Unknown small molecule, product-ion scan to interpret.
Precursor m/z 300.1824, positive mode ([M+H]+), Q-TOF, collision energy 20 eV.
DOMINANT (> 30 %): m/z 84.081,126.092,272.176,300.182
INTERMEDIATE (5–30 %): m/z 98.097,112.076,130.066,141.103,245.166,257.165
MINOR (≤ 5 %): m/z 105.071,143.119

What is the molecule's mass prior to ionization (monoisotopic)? 299.1746
Best-matching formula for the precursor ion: C16H22N5O+
What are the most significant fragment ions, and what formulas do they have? 126.092 C7H12NO+, 112.076 C6H10NO+, 105.071 C8H9+, 98.097 C6H12N+, 84.081 C5H10N+
Which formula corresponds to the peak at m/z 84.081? C5H10N+
Which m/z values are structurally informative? 84.081 = tetrahydropyridinium (piperidine type)
Neutral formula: C16H21N5O
Inferred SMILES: Cc1ccccc1Cc1nnn(CC(=O)N2CCCCC2)n1
